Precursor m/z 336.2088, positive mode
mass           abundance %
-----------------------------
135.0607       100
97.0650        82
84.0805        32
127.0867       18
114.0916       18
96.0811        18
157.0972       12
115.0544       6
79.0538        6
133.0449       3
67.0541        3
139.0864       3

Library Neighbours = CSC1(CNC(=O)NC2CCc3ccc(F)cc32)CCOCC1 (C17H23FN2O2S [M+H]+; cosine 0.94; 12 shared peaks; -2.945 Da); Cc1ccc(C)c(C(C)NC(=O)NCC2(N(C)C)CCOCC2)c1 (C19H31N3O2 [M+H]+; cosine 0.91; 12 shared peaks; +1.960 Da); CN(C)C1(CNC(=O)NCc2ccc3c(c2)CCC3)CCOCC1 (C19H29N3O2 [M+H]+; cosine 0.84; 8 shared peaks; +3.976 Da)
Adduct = [M+H]+
Formula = C18H26FN3O2
Rdbe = 7
Smiles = CN(C)C1(CNC(=O)NC2CCc3ccc(F)cc32)CCOCC1
Name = 1-{[4-(dimethylamino)oxan-4-yl]methyl}-3-(6-fluoro-2,3-dihydro-1H-inden-1-yl)urea
Instrument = Bruker timsTOF Pro 2
Collision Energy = 40 eV
Ccs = 178.6
